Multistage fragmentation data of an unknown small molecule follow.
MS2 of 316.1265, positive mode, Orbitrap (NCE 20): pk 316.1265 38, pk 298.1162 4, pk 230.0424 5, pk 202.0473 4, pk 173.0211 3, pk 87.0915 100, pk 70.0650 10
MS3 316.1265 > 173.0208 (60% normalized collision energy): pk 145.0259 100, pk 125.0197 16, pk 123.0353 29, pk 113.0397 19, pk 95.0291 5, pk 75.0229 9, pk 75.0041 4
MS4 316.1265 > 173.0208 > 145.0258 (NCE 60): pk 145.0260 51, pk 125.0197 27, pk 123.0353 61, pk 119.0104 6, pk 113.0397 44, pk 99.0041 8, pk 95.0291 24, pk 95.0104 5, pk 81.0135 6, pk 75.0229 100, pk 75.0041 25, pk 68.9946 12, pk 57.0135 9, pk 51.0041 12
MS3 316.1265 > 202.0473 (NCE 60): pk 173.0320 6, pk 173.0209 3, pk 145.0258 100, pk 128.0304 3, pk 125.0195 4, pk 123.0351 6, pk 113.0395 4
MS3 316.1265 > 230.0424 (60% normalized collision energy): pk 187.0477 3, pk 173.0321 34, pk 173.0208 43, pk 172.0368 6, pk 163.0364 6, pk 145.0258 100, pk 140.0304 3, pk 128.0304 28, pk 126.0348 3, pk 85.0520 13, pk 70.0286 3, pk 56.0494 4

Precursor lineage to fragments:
C14H17F3N3O2+ -(C6H13N3O)-> C8H4F3O+ -(CO)-> C7H4F3+
C14H17F3N3O2+ -(C5H10N2O)-> C9H7F3NO+
C14H17F3N3O2+ -(C4H10N2)-> C10H7F3NO2+
So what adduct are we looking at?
[M+H]+
Best-fit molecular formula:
C14H16F3N3O2
Translate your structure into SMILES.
NC1CCN(C(=O)CNC(=O)c2cccc(C(F)(F)F)c2)C1
